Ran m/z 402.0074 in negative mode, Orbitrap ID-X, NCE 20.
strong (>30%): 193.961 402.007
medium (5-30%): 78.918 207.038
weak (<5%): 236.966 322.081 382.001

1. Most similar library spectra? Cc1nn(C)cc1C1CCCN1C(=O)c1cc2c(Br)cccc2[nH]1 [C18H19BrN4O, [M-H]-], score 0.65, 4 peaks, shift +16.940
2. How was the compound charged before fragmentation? [M-H]-
3. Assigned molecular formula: C15H13BrF3N3O2
4. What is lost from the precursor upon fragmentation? BrH (hydrogen bromide) to 322.081
5. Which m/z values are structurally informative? 78.918 = bromide
6. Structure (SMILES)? C1CC(NC(=O)c2[nH]c3ccccc3c2Br)C(=O)N1CC(F)(F)F
